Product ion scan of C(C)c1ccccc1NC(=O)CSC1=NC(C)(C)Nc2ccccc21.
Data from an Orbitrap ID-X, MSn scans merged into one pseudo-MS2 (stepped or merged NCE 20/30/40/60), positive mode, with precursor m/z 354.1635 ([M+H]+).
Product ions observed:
+++ [> 30 %]:
159.0916
++ [5–30 %]:
91.0541 / 115.0541 / 116.0494 / 117.0572 / 142.0650 / 233.0744 / 354.1629
